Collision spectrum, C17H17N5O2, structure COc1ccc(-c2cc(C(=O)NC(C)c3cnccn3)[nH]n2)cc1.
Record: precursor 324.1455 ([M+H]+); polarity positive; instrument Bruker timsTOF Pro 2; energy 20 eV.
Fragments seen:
# major
201.0666 [C11H9N2O2+]	324.1463 [C17H18N5O2+]
# moderate
107.0609 [C6H7N2+]	218.0931 [C11H12N3O2+]	306.1356 [C17H16N5O+]	307.1231
# minor
200.0824 [C11H10N3O+]	219.0855
